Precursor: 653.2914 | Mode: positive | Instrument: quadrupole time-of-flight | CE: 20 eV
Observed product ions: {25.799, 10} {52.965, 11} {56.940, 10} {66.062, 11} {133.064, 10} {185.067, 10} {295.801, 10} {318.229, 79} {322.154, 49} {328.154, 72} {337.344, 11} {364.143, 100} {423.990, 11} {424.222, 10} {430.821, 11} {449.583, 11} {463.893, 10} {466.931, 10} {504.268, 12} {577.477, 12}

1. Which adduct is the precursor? [2M+H]+
2. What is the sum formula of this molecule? C19H19FN2O2
3. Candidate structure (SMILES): c1ccc(CC2CN(C(=O)c3cc(NC(C)=O)ccc3F)C2)cc1
